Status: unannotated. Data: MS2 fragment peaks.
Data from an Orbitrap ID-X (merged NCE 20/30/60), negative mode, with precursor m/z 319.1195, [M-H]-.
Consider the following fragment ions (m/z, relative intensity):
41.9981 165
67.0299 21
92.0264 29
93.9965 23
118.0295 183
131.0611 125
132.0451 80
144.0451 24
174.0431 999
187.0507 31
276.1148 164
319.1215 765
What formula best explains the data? C18H16N4O2. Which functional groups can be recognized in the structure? amide; benzene ring; imidazole. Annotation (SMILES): c1ccc2c(c1)nc(CNC(=O)Cc1noc3ccccc13)n2C.
